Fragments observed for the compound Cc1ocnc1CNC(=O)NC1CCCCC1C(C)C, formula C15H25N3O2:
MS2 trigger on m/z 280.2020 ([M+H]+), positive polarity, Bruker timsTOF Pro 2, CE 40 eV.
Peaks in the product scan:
m/z | Int. | label
69.034 | 7 | C4H5O+
69.069 | 3 | C5H9+
96.045 | 100 | C5H6NO+
Collision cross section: 169.8
